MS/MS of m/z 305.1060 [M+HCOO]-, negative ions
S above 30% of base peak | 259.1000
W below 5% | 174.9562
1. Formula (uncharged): C13H13FN4O
2. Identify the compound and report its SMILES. O=C(NCc1ncn[nH]1)C1CC1c1ccc(F)cc1
3. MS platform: Orbitrap ID-X
4. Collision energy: NCE 15%
